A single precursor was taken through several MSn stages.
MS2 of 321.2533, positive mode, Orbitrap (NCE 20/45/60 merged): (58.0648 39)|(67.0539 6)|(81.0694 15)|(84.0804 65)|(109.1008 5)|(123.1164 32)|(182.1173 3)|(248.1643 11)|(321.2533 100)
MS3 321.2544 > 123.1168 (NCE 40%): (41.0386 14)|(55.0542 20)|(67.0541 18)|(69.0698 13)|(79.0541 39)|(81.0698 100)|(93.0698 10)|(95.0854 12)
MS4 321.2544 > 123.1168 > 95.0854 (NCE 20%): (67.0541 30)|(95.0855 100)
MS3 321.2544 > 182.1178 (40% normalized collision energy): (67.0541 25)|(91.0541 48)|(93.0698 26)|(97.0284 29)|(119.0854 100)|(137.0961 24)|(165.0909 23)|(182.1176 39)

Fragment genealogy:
C19H33N2O2+ -(C10H18N2O2)-> C9H15+ -(C2H4)-> C7H11+
C19H33N2O2+ -(C9H17N)-> C10H16NO2+
Which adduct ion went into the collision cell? [M+H]+
Give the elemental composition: C19H32N2O2
Any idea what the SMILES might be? CC1(C)CC(NC(=O)C2CC3CCCC(C2)C3=O)CC(C)(C)N1
